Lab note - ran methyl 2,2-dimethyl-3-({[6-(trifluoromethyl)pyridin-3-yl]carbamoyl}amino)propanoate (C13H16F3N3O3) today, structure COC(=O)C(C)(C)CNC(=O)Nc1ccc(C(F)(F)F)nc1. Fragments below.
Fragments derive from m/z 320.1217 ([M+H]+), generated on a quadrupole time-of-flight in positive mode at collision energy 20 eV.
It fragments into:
m/z 72.081 intensidad 4 C4H10N+, m/z 100.076 intensidad 7 C5H10NO+, m/z 130.087 intensidad 2 C6H12NO2+, m/z 132.102 intensidad 20 C6H14NO2+, m/z 143.042 intensidad 3 C6H5F2N2+, m/z 163.049 intensidad 24 C6H6F3N2+, m/z 169.022 intensidad 3, m/z 189.028 intensidad 91 C7H4F3N2O+, m/z 260.101 intensidad 51 C11H13F3N3O+, m/z 288.096 intensidad 68 C12H13F3N3O2+, m/z 320.122 intensidad 100 C13H17F3N3O3+
